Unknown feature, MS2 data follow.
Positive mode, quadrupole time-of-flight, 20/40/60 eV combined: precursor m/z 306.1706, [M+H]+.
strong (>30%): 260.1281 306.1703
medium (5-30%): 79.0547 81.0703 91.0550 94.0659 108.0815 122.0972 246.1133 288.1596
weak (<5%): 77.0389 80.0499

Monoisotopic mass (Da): 305.1627. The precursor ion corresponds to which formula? C17H24NO4+. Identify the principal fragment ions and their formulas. 288.1596 C17H22NO3+; 260.1281 C15H18NO3+; 246.1133 C14H16NO3+; 122.0972 C8H12N+; 108.0815 C7H10N+; 94.0659 C6H8N+; 81.0703 C6H9+; 79.0547 C6H7+. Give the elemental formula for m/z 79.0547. C6H7+. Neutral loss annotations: H2O (water) to 288.1596. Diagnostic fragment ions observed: 77.0389 = phenyl. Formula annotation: C17H23NO4. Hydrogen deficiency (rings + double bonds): 7. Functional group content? carboxylic acid; alcohol; tertiary amine; benzene ring; piperidine; pyrrolidine. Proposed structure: CC1C(O)CC2CCC1N2CCOc1cccc(C(=O)O)c1.
